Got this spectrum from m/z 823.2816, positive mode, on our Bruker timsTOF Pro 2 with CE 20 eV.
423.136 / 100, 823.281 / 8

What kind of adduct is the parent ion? [2M+Na]+. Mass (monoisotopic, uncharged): 400.1457. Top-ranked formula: C21H24N2O4S.
